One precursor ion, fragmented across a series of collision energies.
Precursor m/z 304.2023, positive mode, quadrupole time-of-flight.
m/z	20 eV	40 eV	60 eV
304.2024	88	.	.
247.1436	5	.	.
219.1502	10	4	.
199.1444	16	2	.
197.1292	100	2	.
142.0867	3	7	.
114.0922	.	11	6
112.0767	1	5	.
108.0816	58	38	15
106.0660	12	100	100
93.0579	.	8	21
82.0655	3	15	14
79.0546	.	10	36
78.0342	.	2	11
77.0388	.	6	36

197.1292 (C10H17N2O2+) rules the low-energy spectrum, and 106.0660 (C7H8N+) rules the high-energy one.
- How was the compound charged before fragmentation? [M+H]+
- Note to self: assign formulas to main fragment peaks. 199.1444 C10H19N2O2+, 197.1292 C10H17N2O2+, 114.0922 C6H12NO+, 108.0816 C7H10N+, 106.0660 C7H8N+, 93.0579 C6H7N+, 82.0655 C5H8N+, 79.0546 C6H7+
- Assigned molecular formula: C17H25N3O2
- SMILES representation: Cc1ncccc1CN1CCC(C(O)C(=O)NC2CC2)CC1
